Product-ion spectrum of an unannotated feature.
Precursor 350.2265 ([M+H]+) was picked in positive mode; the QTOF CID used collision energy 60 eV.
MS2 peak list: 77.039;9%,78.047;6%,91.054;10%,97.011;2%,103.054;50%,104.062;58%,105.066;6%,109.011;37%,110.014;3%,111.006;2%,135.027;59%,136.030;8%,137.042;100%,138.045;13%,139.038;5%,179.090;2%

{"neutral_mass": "349.2188", "precursor_ion": "C19H32N3OS+", "fragments": "137.042 C8H9S+, 135.027 C8H7S+, 104.062 C8H8+", "diagnostic_ions": "91.054 = benzyl/tropylium, 77.039 = phenyl", "formula": "C19H31N3OS", "rdbe": "6", "groups": "tertiary amine; urea; thioether; benzene ring; pyrrolidine", "smiles": "CC(C)Sc1ccc(C(C)NC(=O)N2CCC(CN(C)C)C2)cc1"}
